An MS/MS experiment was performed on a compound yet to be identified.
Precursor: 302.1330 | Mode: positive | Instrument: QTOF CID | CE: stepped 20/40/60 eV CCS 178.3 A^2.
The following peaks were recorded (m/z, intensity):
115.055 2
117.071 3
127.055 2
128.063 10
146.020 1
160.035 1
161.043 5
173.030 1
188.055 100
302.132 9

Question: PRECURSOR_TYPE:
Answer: [M+H]+
Question: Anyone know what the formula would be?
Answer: C16H19N3OS
Question: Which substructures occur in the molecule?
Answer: amide; tertiary amine; benzene ring; pyrrolidine; thiazole
Question: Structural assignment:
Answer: Cc1ncsc1-c1ccc(CN2CCC(C(N)=O)C2)cc1
